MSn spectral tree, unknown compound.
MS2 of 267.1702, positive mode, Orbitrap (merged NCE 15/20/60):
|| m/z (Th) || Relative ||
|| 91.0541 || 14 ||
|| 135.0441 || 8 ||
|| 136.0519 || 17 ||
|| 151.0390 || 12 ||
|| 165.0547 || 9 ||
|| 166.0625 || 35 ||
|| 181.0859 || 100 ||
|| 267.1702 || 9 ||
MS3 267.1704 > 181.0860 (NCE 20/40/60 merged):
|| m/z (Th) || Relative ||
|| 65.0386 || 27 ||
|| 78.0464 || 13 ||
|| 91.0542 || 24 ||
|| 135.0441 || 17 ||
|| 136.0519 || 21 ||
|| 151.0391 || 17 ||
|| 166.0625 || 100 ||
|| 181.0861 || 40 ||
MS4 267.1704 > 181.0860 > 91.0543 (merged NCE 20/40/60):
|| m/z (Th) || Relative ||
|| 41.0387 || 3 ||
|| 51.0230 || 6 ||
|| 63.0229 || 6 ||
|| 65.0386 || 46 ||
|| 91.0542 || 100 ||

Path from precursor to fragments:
C14H23N2O3+ -(C4H10N2)-> C10H13O3+ -(C3H6O3)-> C7H7+
How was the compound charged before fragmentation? [M+H]+
What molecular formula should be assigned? C14H22N2O3
Into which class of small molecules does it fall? Benzenoids > Benzene and substituted derivatives > Phenylmethylamines
What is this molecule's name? Trimetazidine
Report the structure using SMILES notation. COc1ccc(CN2CCNCC2)c(OC)c1OC
